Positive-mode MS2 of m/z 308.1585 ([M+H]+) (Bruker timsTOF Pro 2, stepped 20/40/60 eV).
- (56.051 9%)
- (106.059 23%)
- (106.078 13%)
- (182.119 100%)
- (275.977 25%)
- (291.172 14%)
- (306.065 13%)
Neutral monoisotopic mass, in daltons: 307.1508. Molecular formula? C13H20F3N3O2. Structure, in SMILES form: C1CC1(NC(N)=O)C(=O)N1CCC(C(F)(F)F)C(C)(C)C1. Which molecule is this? {1-[3,3-dimethyl-4-(trifluoromethyl)piperidine-1-carbonyl]cyclopropyl}urea.
